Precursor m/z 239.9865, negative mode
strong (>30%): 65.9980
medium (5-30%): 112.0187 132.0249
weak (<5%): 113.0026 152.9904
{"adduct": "[M-H]-", "candidate_formulas": "C9H5FNO4P (-1.0 ppm), C10H5ClFNO3 (-1.8 ppm), C13H4ClNO2 (+3.0 ppm), C5H2F3N3O5 (-3.6 ppm), C12H4NO3P (+3.7 ppm); 10 CHNOPSFCl formulas within 5 ppm", "formula": "C10H5ClFNO3", "fragments": "132.0249 C8H3FN-, 65.9980 C3NO-", "rdbe": "8", "smiles": "O=C(O)c1cnoc1-c1ccc(F)cc1Cl", "instrument": "Orbitrap ID-X", "collision_energy": "NCE 60"}
